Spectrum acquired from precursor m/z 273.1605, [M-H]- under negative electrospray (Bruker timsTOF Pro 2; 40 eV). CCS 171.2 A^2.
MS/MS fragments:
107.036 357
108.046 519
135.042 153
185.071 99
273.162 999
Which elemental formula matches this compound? C16H22N2O2. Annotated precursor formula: C16H21N2O2-. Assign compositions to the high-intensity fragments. 185.071 C11H9N2O-, 108.046 C6H6NO-, 107.036 C6H5NO-. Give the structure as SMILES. Cc1cc(=O)[nH]cc1C(=O)N1C(C)CC2CCCCC21. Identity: 4-methyl-5-(2-methyl-octahydro-1H-indole-1-carbonyl)-1,2-dihydropyridin-2-one.
